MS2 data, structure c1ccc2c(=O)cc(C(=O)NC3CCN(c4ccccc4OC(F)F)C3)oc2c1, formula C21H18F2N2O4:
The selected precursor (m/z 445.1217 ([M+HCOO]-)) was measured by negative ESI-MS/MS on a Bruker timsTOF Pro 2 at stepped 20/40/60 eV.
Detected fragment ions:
**s [above 30% of base peak]** 145.030 / 399.117
**m [5-30%]** 101.039
**w [below 5%]** 400.129
CCS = 200.2
